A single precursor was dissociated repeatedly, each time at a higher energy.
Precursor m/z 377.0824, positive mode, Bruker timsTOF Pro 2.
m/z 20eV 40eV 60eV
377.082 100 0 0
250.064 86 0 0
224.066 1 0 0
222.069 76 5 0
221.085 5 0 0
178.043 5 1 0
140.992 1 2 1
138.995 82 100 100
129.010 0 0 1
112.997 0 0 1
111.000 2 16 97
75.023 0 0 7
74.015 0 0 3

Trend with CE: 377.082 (C19H19Cl2N2O2+) dominant early, 138.995 (C7H4ClO+) dominant late.
1. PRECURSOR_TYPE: [M+H]+
2. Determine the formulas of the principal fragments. 250.064 C13H13ClNO2+, 222.069 C12H13ClNO+, 138.995 C7H4ClO+, 111.000 C6H4Cl+
3. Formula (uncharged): C19H18Cl2N2O2
4. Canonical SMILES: O=C(Nc1ccc(Cl)cc1)C1CCN(C(=O)c2ccc(Cl)cc2)CC1
